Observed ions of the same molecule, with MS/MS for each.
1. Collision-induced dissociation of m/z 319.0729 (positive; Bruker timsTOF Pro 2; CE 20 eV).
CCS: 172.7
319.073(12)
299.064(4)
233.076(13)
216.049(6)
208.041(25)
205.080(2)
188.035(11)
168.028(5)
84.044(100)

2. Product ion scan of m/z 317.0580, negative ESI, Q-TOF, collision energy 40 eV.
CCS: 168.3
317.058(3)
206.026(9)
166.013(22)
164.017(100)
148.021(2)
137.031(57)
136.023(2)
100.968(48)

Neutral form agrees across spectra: 318.0656 from 319.0729 as [M+H]+; 318.0653 from 317.0580 as [M-H]-.
formula: C13H13F3N2O2S
fragments: from the [M+H]+ precursor, 299.064 C13H13F2N2O2S+; 208.041 C8H9F3NS+; 168.028 C8H7FNS+; 84.044 C4H6NO+
smiles: C(F)(F)(F)Sc1cc(C)ccc1NC(=O)C1CCC(=O)N1
